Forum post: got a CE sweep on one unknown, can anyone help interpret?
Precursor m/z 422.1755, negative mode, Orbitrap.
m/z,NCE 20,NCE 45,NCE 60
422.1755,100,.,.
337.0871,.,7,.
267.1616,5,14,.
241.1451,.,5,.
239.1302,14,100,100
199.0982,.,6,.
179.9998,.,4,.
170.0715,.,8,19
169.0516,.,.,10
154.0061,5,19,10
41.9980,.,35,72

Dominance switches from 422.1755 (C23H25ClN5O-) to 239.1302 (C14H15N4-) across the collision energy range.
{"adduct": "[M-H]-", "fragments": "267.1616 C16H19N4-, 239.1302 C14H15N4-, 170.0715 C10H8N3-, 154.0061 C7H5ClNO-, 41.9980 CNO-", "formula": "C23H26ClN5O", "class": "Organoheterocyclic compounds > Piperidines", "name": "1-(2-CHLOROBENZOYL)-N-CYCLOPENTYL-1'H-SPIRO[PIPERIDINE-4,2'-PYRIDO[2,3-B]PYRAZIN]-3'-AMINE", "smiles": "N(C1=Nc2ncccc2NC12CCN(C(=O)c1ccccc1Cl)CC2)C1CCCC1"}
